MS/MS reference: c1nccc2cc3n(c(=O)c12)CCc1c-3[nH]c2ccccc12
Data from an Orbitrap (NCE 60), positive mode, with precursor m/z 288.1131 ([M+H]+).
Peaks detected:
78.033	3
80.049	3
106.028	6
117.044	6 "C7H5N2+"
120.044	3
145.039	12 "C8H5N2O+"
243.091	3
244.087	4 "C16H10N3+"
245.095	5
262.097	6 "C16H12N3O+"
271.087	4 "C18H11N2O+"
272.082	7 "C17H10N3O+"
273.090	76 "C17H11N3O+"
286.098	23
287.106	5 "C18H13N3O+"
288.113	100 "C18H14N3O+"
